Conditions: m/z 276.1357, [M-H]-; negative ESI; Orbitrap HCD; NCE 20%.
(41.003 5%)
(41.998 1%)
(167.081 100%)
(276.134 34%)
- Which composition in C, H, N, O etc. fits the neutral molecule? C14H19N3O3
- Precursor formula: C14H18N3O3-
- Top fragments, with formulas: 41.003 C2HO-
- Predicted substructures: amide
- Translate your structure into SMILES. NC(=O)C1(NC(=O)c2cc(C3CC3)no2)CCCCC1
